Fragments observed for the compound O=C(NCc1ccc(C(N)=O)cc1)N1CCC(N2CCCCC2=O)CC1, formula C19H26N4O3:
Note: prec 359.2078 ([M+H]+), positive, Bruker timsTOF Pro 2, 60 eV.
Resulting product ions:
TALL (> 30 %): 100.0759 [C5H10NO+] 110.0968 [C7H12N+] 138.0918 [C8H12NO+]
MEDIUM (5–30 %): 67.0546 [C5H7+] 82.0651 [C5H8N+] 84.0807 [C5H10N+] 95.0855 [C7H11+] 106.0655 [C7H8N+] 153.1027 [C8H13N2O+] 181.0974 [C9H13N2O2+] 209.1286 [C11H17N2O2+]
CCS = 179.5
